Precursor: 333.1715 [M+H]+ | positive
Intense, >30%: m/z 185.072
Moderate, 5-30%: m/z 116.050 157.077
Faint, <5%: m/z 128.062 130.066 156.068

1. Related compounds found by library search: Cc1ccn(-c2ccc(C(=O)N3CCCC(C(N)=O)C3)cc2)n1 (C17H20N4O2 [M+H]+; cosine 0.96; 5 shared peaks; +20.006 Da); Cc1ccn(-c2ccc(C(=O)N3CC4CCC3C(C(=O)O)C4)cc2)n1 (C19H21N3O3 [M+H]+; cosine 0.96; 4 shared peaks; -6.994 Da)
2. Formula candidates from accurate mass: C20H20N4O (+1.5 ppm), C12H24F4N4S (-4.7 ppm), C17H26F2O2S (+6.2 ppm), C15H26FN2O3P (-6.9 ppm), C14H25ClN4O3 (+8.1 ppm); 42 CHNOPSFCl formulas within 10 ppm
3. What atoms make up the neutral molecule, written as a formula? C20H20N4O
4. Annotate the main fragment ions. 185.072 C11H9N2O+; 157.077 C10H9N2+; 130.066 C9H8N+; 116.050 C8H6N+
5. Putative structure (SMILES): Cc1ccnn1-c1ccc(C(=O)N2CCCC2c2ccccn2)cc1
6. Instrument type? Bruker timsTOF Pro 2
7. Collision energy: 40 eV
8. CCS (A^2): 186.1
